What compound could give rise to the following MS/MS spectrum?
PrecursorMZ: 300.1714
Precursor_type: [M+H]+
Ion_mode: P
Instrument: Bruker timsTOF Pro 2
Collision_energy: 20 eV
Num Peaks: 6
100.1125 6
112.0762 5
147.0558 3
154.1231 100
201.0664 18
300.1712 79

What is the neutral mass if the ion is [M+H]+? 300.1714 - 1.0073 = 299.1641 Da.
Neutral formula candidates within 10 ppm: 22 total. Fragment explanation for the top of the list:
C14H22FN3O3 -1.3 ppm, 84%
C17H21N3O2 +2.5 ppm, 100%
C15H26NO3P -3.0 ppm, 84%
C10H18FN9O +7.7 ppm, 87%
Highest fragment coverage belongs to C17H21N3O2, which deviates by +2.5 ppm and has RDBE 9.
Candidate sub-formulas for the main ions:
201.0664 C11H9N2O2+, loss of C6H13N
154.1231 C9H16NO+, loss of C8H6N2O
147.0558 C8H7N2O+, loss of C9H15NO
112.0762 C6H10NO+, loss of C11H12N2O
100.1125 C6H14N+, loss of C11H8N2O2
Annotated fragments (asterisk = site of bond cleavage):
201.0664 *C(=O)CCn1cnc2ccccc2c1=O
154.1231 *CCC(=O)N(C(C)C)C1CC1
147.0558 *n1cnc2ccccc2c1=O
100.1125 *N(C(C)C)C1CC1
Spectrum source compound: n1(CCC(=O)N(C(C)C)C2CC2)cnc2ccccc2c1=O, C17H21N3O2.
